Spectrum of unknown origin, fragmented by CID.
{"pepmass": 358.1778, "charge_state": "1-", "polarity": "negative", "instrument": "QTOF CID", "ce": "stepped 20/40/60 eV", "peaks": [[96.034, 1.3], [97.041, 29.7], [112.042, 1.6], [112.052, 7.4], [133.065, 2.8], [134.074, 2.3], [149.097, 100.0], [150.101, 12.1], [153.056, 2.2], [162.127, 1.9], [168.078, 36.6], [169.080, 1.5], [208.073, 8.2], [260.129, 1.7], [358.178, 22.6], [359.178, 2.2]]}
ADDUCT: [M-H]-
PRECURSOR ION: C19H24N3O4-
FORMULA: C19H25N3O4
GROUPS: amide; benzene ring
SMILES: Cc1cc(NC(=O)CN(C)C(=O)COc2ccc(C(C)(C)C)cc2)no1
NAME: 2-(4-tert-butylphenoxy)-N-methyl-N-{[(5-methyl-1,2-oxazol-3-yl)carbamoyl]methyl}acetamide
